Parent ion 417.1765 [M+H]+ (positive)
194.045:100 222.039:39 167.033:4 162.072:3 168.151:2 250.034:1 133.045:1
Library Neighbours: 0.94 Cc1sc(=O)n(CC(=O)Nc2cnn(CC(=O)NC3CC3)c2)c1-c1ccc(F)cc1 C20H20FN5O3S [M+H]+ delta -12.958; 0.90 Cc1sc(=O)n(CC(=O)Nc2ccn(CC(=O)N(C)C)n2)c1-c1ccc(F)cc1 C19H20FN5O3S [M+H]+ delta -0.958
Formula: C21H25FN4O2S
Fragments: 222.039 C11H9FNOS+, 194.045 C10H9FNS+
Groups: amide, benzene ring, pyrazole, thiazole, aryl fluoride
Smiles: CCc1c(NC(=O)Cn2c(-c3ccc(F)cc3)c(C)sc2=O)cnn1CC(C)C
Instrument: Bruker timsTOF Pro 2
Collision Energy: 40 eV
Ccs: 204.9
